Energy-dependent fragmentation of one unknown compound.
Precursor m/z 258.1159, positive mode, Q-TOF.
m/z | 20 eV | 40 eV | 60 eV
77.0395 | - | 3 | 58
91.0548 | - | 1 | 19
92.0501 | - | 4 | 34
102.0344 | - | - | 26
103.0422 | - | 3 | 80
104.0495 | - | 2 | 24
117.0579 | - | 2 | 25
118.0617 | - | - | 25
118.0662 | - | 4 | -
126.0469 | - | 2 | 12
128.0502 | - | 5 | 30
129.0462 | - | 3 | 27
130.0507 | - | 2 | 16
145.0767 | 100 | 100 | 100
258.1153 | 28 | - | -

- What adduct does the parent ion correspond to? [M+H]+
- Which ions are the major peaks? 145.0767 C9H9N2+; 129.0462 C8H5N2+; 128.0502 C9H6N+; 126.0469 C5H5FN3+; 102.0344 C7H4N+; 77.0395 C6H5+
- Formula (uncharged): C13H12FN5
- Structure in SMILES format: Fc1cnc(NCc2nc3ccccc3n2C)nc1
- What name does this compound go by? 5-fluoro-N-[(1-methyl-1H-1,3-benzodiazol-2-yl)methyl]pyrimidin-2-amine
